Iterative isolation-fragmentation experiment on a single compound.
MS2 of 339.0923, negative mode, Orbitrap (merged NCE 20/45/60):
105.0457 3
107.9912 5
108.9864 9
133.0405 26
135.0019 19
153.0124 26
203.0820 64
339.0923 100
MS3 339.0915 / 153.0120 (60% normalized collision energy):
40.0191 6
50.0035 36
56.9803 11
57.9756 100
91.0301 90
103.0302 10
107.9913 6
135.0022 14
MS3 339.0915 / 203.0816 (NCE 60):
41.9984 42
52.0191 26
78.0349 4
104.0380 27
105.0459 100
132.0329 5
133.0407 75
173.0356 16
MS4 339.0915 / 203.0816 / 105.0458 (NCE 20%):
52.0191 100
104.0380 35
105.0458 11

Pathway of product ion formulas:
C17H15N4O2S-, minus C6H4N2S gives C11H11N2O2-, minus C5H6O2 gives C6H5N2-
1. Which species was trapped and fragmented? [M-H]-
2. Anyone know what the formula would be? C17H16N4O2S
3. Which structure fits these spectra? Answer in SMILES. CCCC(=O)Nc1ccc(NC(=O)c2ccc3nsnc3c2)cc1
